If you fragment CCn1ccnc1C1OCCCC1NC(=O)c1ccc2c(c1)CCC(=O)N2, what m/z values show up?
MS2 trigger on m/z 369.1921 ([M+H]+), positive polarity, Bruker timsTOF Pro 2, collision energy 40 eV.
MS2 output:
118.066=2 [C8H8N+]
146.062=4 [C9H8NO+]
151.087=7 [C8H11N2O+]
174.056=100 [C10H8NO2+]
179.118=36 [C10H15N2O+]
196.145=9 [C10H18N3O+]
CCS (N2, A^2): 195.7
